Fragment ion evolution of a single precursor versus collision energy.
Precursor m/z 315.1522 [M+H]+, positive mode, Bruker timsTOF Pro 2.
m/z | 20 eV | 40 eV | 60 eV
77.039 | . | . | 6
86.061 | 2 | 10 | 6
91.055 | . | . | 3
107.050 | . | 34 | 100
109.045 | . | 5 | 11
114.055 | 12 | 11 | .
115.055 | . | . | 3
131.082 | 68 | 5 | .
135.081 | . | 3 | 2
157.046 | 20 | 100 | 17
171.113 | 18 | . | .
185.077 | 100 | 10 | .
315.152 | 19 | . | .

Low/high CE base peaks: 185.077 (C10H11F2O+) / 107.050 (C7H7O+).
Q: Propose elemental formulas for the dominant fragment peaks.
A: 185.077 C10H11F2O+; 171.113 C8H15N2O2+; 157.046 C8H7F2O+; 131.082 C5H11N2O2+; 114.055 C5H8NO2+; 109.045 C7H6F+; 107.050 C7H7O+; 86.061 C4H8NO+
Q: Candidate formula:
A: C15H20F2N2O3
Q: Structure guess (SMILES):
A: CCC(NC(=O)N1CCCCO1)c1ccc(OC(F)F)cc1
